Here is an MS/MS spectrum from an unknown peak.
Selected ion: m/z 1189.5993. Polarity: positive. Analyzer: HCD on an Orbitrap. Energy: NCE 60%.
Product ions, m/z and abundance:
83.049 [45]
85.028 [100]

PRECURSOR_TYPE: [M+H]+
Annotated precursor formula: C58H93O25+
Exercise: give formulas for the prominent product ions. 85.028 C4H5O2+; 83.049 C5H7O+
Name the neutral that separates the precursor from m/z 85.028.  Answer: C54H88O23
So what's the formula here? C58H92O25
From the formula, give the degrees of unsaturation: 13
Assign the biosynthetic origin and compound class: Terpenoids > Triterpenoids > Oleanane triterpenoids
Putative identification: ciwujianoside B
Write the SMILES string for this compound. C=C1CCC2(C(=O)OC3OC(COC4OC(CO)C(OC5OC(C)C(O)C(O)C5O)C(O)C4O)C(O)C(O)C3O)CCC3(C)C(=CCC4C5(C)CCC(OC6OCC(O)C(O)C6OC6OC(C)C(O)C(O)C6O)C(C)(C)C5CCC43C)C2C1
The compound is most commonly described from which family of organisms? Araliaceae
